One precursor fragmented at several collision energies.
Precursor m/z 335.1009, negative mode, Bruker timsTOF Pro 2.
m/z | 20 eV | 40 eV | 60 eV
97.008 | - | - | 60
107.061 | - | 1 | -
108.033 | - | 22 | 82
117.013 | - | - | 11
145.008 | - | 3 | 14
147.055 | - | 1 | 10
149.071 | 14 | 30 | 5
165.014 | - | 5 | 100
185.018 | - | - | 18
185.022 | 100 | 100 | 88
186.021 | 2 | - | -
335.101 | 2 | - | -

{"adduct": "[M-H]-", "formula": "C17H15F3N2O2", "smiles": "C1(C)CN(C(=O)Cc2cccc(C(F)(F)F)c2)c2cccnc2O1", "name": "1-{3-methyl-1H,2H,3H-pyrido[2,3-b][1,4]oxazin-1-yl}-2-[3-(trifluoromethyl)phenyl]ethan-1-one"}
